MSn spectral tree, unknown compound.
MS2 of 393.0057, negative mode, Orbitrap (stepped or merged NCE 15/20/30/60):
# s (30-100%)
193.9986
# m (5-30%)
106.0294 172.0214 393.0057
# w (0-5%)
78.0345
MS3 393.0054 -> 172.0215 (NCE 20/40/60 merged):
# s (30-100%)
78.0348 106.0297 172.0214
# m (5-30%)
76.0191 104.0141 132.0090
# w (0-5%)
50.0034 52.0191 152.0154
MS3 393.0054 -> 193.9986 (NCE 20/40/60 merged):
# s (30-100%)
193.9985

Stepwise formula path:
C15H7ClF5N2O3- -(C8H3ClF3NO)-> C7H4F2NO2-
C15H7ClF5N2O3- -(C8H3F2NO3)-> C7H4ClF3N-
{"adduct": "[M-H]-", "formula": "C15H8ClF5N2O3", "smiles": "O=C(Nc1ccc2c(c1)OC(F)(F)O2)Nc1ccc(Cl)c(C(F)(F)F)c1"}
